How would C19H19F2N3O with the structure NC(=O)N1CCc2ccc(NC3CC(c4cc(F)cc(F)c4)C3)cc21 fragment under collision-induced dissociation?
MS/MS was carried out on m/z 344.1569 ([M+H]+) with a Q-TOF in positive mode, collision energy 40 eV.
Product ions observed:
mz = 178.098 177.090 167.067 165.052 161.072 152.044 147.061 143.061 135.092 134.084 133.076 127.036
I = 11 26 39 5 44 6 11 19 27 51 36 100
Collision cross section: 187.8
